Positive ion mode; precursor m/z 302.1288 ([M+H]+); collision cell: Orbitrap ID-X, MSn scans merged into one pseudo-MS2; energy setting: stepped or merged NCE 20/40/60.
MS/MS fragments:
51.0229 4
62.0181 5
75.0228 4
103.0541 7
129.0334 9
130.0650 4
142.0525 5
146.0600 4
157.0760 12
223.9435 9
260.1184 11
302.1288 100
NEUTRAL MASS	301.1215
CANDIDATE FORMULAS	C19H15N3O (0.0 ppm), C10H21ClFN3O4 (+3.5 ppm), C16H16FN3O2 (-3.8 ppm); 18 CHNOPSFCl formulas within 5 ppm
FORMULA	C19H15N3O
FRAGMENTS	260.1184 C17H14N3+; 75.0228 C6H3+
NAME	2-methyl-3,5-diphenylpyrazolo[1,5-a]pyrimidin-7-ol
SMILES	c1ccccc1-c1c(C)[nH]n2c(=O)cc(-c3ccccc3)nc12
